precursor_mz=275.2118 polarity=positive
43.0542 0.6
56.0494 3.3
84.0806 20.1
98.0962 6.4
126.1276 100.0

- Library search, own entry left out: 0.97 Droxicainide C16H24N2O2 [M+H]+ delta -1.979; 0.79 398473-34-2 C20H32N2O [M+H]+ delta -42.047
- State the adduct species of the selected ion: [M+H]+
- MolecularFormula: C17H26N2O
- Into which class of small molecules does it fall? Carboxylic acids and derivatives / Amino acids, peptides, and analogues
- Proper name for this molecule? Ropivacaine
- What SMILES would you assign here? C(CC)N1CCCCC1C(=O)Nc1c(C)cccc1C
- Which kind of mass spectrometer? Orbitrap ID-X
- Energy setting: NCE 60%
